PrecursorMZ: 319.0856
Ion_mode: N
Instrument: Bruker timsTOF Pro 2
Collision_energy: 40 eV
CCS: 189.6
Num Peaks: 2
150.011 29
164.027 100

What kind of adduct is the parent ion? [M-H]-
Provide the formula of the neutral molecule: C16H17ClN2O3
Fragmentation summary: 164.027 C9H7ClN-; 150.011 C8H5ClN-
Which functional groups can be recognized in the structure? carboxylic acid; amide; benzene ring; indole; piperidine; aryl chloride
Suggested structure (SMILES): Cn1c(C(=O)N2CCC(C(=O)O)CC2)c(Cl)c2ccccc21
